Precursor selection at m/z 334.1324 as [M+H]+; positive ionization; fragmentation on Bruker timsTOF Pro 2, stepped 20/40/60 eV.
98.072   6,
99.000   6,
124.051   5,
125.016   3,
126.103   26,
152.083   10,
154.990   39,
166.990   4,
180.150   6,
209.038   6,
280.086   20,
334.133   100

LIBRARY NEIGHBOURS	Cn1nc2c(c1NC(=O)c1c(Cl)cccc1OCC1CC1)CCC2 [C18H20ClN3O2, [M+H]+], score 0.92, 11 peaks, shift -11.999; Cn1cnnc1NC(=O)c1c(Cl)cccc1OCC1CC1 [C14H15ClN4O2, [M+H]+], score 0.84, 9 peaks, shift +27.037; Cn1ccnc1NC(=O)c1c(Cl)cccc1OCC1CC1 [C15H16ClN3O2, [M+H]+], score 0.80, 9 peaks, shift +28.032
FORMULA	C17H20ClN3O2
FRAGMENTS	280.086 C13H15ClN3O2+; 154.990 C7H4ClO2+; 152.083 C7H10N3O+; 126.103 C6H12N3+; 99.000 C5H4Cl+
DIAGNOSTIC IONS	125.016 = chlorobenzyl
SMILES	CCn1ncc(C)c1NC(=O)c1c(Cl)cccc1OCC1CC1
